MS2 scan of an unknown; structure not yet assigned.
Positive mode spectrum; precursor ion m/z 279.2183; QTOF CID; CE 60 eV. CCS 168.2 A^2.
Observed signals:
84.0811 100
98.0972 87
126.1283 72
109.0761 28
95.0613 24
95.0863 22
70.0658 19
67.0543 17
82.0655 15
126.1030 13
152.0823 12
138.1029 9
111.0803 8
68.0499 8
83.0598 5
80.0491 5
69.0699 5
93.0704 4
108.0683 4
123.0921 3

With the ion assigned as [M+H]+, the free molecule has mass 279.2183 - 1.0073 = 278.2110.
Candidates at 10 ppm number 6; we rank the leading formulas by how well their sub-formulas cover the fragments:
C15H26N4O +1.3 ppm, 99%
C8H23FN10 +6.8 ppm, 78%
C12H27FN4O2 -2.8 ppm, 67%
C13H31N2O2P -4.6 ppm, 61%
Preferred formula C15H26N4O -- +1.3 ppm, RDBE 5, strongest fragment support.
Key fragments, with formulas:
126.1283 C8H16N+, loss of C7H11N3O
109.0761 C6H9N2+, loss of C9H18N2O
98.0972 C6H12N+, loss of C9H15N3O
95.0863 C7H11+, loss of C8H16N4O
95.0613 C5H7N2+, loss of C10H20N2O
84.0811 C5H10N+, loss of C10H17N3O; tetrahydropyridinium (piperidine type)
70.0658 C4H8N+, loss of C11H19N3O
Likely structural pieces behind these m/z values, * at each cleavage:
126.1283 *CN1CCCCC1CC
109.0761 *c1c(C)nn(C)c1C
95.0863 *CCCCC(*)CC
84.0811 *C1CCCCN1*
Pretty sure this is 2-(2-ethylpiperidin-1-yl)-N-(1,3,5-trimethyl-1H-pyrazol-4-yl)acetamide, C15H26N4O, SMILES CCC1CCCCN1CC(=O)Nc1c(C)nn(C)c1C.
